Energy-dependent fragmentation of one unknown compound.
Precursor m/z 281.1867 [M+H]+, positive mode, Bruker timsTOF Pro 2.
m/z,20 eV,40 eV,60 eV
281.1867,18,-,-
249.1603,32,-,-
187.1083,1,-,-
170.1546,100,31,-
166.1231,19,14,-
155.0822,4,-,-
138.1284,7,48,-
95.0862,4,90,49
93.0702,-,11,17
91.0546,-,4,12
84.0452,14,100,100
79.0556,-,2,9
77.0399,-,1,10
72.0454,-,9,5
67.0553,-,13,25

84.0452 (C4H6NO+) becomes the base peak at high energy, while 170.1546 (C10H20NO+) holds that role at low energy.
1. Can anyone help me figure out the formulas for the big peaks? 249.1603 C14H21N2O2+; 170.1546 C10H20NO+; 166.1231 C10H16NO+; 138.1284 C9H16N+; 95.0862 C7H11+; 93.0702 C7H9+; 91.0546 C7H7+; 84.0452 C4H6NO+
2. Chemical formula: C15H24N2O3
3. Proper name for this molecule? N-[(cyclohex-3-en-1-yl)methyl]-N-(2-methoxyethyl)-5-oxopyrrolidine-2-carboxamide
4. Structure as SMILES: COCCN(CC1CC=CCC1)C(=O)C1CCC(=O)N1
